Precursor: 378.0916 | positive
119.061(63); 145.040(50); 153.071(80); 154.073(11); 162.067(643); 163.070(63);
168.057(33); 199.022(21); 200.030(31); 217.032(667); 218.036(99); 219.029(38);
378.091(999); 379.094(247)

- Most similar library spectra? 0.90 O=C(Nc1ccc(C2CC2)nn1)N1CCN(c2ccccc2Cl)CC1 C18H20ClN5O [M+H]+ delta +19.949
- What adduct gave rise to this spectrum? [M+H]+
- Neutral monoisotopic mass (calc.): 377.0834
- Formulas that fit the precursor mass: C20H15N3O3S (+2.4 ppm), C11H20N7O2PS2 (-3.8 ppm), C17H17ClFN5S (-9.0 ppm); 140 CHNOPSFCl formulas within 10 ppm
- Formula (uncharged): C20H15N3O3S
- Give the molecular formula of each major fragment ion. 217.032 C12H9O2S+; 162.067 C8H8N3O+; 153.071 C12H9+; 145.040 C8H5N2O+; 119.061 C7H7N2+
- Determine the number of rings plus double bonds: 15
- Structure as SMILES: O=S(=O)(Nc1nnc(-c2ccccc2)o1)c1ccccc1-c1ccccc1
- Compound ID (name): N-(5-phenyl-1,3,4-oxadiazol-2-yl)-[1,1'-biphenyl]-2-sulfonamide
- Instrument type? Bruker timsTOF Pro 2
- Energy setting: 20 eV
- CCS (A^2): 180.5
